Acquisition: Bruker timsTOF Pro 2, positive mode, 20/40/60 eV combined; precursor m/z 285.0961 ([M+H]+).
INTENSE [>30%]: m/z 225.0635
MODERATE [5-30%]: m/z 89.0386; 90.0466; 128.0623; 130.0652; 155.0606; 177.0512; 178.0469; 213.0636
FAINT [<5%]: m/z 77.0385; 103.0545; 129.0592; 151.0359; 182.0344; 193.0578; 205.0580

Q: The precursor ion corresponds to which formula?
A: C12H12F3N4O+
Q: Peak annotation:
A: 225.0635 C11H8F3N2+; 213.0636 C10H8F3N2+; 155.0606 C10H7N2+; 89.0386 C7H5+; 77.0385 C6H5+
Q: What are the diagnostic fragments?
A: 77.0385 = phenyl
Q: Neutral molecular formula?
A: C12H11F3N4O
Q: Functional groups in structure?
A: urea; benzene ring; pyrazole; trifluoromethyl
Q: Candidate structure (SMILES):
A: NC(=O)NCc1ccc(-n2ccc(C(F)(F)F)n2)cc1
